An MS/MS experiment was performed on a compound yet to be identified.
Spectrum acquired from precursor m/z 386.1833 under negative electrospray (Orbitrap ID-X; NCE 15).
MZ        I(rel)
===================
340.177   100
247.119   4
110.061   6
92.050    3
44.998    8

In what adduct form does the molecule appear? [M+HCOO]-
Exact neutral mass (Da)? 341.1852
The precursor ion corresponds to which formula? C19H24N5O4-
Fragmentation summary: 340.177 C18H22N5O2-, 247.119 C12H15N4O2-, 110.061 C6H8NO-, 92.050 C6H6N-
Q: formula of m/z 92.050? C6H6N-
Loss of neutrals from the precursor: CH2O2 (formic acid from the adduct) to 340.177
What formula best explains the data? C18H23N5O2
In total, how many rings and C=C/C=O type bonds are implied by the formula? 10
Which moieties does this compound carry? amide; urea; benzene ring; piperidine; pyrazole
Enter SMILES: CN(C(=O)C1CCCN(C(=O)Nc2ccccc2)C1)c1cnn(C)c1
